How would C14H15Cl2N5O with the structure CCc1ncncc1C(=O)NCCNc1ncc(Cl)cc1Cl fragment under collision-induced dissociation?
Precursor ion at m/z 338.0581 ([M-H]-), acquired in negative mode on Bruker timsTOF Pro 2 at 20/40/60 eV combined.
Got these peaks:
abundant (30-100%) at m/z 338.0580, 160.9682, 124.9916.
less abundant (5-30%) at m/z 229.9894.
low abundance (0-5%) at m/z 150.0673, 107.0615, 97.9800.
Collision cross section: 176.0
